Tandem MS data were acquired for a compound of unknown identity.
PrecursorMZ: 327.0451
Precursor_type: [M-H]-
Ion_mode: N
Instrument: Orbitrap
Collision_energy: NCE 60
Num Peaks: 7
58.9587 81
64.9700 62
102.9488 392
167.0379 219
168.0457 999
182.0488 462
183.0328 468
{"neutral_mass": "328.0518", "precursor_ion": "C16H11N2O4S-", "fragments": "168.0457 C11H6NO-; 64.9700 HO2S-", "formula": "C16H12N2O4S", "smiles": "c1cc(S(=O)(=O)NCc2ccco2)c2cccc3c2c1NC3=O"}
